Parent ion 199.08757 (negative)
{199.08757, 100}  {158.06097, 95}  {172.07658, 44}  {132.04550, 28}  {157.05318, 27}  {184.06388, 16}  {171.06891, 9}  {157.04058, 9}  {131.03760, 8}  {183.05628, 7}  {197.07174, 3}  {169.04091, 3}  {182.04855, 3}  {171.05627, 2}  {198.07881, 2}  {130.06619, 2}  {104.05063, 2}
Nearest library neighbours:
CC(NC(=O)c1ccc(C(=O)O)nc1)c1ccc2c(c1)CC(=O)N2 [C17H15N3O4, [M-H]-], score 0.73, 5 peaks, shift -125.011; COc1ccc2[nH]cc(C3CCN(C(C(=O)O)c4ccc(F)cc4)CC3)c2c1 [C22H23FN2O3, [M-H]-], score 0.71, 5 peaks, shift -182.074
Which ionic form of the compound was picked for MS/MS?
[M-H]-
Formula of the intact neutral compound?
C12H12N2O
Which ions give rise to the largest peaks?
184.06388 C11H8N2O-, 172.07658 C11H10NO-, 171.06891 C11H9NO-, 158.06097 C10H8NO-, 157.05318 C10H7NO-, 157.04058 C9H5N2O-, 132.04550 C8H6NO-, 131.03760 C8H5NO-
Neutral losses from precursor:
CH3 (a methyl radical) to 184.06388; CHN (hydrogen cyanide) to 172.07658; C2H3N (acetonitrile) to 158.06097
Rings/DBs:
8
NPClassifier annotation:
Alkaloids > Tryptophan alkaloids
Structural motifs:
phenol; benzene ring; indole
Common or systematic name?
harmalol
Tentative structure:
CC1=NCCc2c1[nH]c1cc(O)ccc21
In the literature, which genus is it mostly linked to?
Peganum
MS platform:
Orbitrap ID-X, MSn scans merged into one pseudo-MS2
Which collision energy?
stepped or merged NCE 20/40/45/60
